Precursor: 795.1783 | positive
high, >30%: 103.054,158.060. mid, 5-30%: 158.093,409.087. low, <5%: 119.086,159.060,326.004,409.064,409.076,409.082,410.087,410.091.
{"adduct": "[2M+Na]+", "formula": "C19H18N2O5S", "smiles": "CN(C)S(=O)(=O)c1ccc(C(=O)OCc2ncc(-c3ccccc3)o2)cc1", "instrument": "Bruker timsTOF Pro 2", "collision_energy": "60 eV", "ccs": "270.7"}
